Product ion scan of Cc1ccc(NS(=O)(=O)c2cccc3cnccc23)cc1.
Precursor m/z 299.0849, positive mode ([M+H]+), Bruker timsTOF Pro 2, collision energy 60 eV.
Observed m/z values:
129.0581[100] 106.0657[27] 102.0470[21] 128.0503[13] 103.0420[4] 78.0471[3]
CCS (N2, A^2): 167.7
